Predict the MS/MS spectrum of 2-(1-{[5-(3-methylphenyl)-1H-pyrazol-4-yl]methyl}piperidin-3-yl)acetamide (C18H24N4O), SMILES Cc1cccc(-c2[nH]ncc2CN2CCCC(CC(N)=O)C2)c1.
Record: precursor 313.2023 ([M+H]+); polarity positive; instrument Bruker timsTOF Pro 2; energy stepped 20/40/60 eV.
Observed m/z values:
30-100%: [126.092 143.119 171.092]
5-30%: [115.055 117.068 127.055 130.066 144.081 154.065 155.062 156.069 313.203]
0-5%: [91.055 143.072]
CCS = 173.7
